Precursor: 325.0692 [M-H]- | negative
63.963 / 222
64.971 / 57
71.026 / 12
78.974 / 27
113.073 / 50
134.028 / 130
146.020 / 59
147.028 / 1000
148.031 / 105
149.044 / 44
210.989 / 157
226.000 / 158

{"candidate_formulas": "C22H14OS (-0.2 ppm), C14H18N2O3S2 (+1.8 ppm), C10H14F3N4O3P (+2.8 ppm), C9H18F4N2O2S2 (+5.8 ppm), C9H16F2N6OS2 (-9.3 ppm); 81 CHNOPSFCl formulas within 10 ppm", "formula": "C14H18N2O3S2", "precursor_ion": "C14H17N2O3S2-", "fragments": "226.000 C9H8NO2S2-, 210.989 C9H7O2S2-, 147.028 C9H7S-, 134.028 C4H8NO2S-, 63.963 O2S-", "smiles": "Cc1sc2ccccc2c1S(=O)(=O)NC(C(N)=O)C(C)C", "name": "3-methyl-2-(2-methyl-1-benzothiophene-3-sulfonamido)butanamide", "instrument": "Bruker timsTOF Pro 2", "collision_energy": "40 eV", "ccs": "168.8"}
